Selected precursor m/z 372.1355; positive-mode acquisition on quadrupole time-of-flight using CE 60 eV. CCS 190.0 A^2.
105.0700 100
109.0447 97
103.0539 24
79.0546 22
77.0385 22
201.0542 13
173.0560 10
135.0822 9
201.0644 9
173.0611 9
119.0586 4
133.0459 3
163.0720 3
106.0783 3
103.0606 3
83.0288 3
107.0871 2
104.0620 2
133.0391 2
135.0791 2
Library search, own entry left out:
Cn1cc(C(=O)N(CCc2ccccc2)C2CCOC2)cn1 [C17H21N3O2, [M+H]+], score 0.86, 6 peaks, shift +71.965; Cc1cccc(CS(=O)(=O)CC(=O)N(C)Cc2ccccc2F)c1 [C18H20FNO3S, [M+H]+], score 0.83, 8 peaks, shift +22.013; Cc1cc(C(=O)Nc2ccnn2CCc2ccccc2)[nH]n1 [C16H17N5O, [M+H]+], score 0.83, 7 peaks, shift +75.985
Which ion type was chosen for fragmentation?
[M+Na]+
Give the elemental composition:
C17H23N3O3S
m/z 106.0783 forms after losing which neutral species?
C9H13N3NaO3S
Q: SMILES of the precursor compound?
COc1ccc(C)cc1CS(=O)(=O)Cc1nnc(C2CCC2)n1C
